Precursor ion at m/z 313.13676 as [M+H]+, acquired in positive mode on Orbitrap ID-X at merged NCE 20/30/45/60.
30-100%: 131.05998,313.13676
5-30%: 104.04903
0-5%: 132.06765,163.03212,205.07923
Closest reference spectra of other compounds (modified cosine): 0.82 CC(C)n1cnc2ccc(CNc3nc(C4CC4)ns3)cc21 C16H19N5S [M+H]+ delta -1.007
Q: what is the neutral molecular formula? C18H20N2OS
What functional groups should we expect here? thioether; benzene ring; imidazole
Propose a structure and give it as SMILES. Cc1cccc(OCCCSCc2nc3ccccc3[nH]2)c1
